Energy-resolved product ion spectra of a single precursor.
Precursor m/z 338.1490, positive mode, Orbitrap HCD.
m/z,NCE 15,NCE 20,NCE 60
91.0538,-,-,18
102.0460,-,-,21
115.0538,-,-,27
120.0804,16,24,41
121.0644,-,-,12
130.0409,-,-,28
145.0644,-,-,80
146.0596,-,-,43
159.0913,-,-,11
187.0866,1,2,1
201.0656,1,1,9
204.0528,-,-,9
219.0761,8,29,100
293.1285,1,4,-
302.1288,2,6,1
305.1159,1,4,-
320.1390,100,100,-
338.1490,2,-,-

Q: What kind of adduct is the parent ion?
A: [M+H]+
Q: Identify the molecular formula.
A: C19H19N3O3
Q: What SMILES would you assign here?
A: COc1cccc(-c2cc(C(=O)Nc3cc(CO)ccc3C)[nH]n2)c1
